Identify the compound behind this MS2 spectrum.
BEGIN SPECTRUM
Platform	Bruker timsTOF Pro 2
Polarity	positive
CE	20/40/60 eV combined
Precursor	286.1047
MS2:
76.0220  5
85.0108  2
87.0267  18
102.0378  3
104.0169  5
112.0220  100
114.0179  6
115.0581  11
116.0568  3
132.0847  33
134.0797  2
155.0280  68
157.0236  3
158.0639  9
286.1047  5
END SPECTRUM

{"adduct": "[M+H]+", "neutral_mass": "285.0970", "fragments": "155.0280 C6H7N2OS+, 132.0847 C6H14NS+, 112.0220 C5H6NS+", "formula": "C12H19N3OS2", "rdbe": "5", "groups": "urea; thioether; thiazole", "smiles": "CC(NC(=O)N1CCSC(C)C1C)c1nccs1"}
